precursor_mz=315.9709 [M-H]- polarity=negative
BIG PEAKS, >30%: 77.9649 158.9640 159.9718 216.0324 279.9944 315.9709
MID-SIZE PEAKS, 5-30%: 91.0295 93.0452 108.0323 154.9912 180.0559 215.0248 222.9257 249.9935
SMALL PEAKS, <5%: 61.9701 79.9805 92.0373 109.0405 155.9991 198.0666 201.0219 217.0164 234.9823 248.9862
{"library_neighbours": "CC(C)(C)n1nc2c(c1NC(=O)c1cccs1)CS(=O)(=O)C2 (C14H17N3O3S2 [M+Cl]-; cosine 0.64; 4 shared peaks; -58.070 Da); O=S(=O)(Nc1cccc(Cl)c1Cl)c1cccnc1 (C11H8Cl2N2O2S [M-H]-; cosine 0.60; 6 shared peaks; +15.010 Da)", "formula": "C11H9Cl2N3O2S", "smiles": "NS(=O)(=O)c1cccnc1Nc1cccc(Cl)c1Cl", "instrument": "Orbitrap ID-X", "collision_energy": "NCE 45%"}
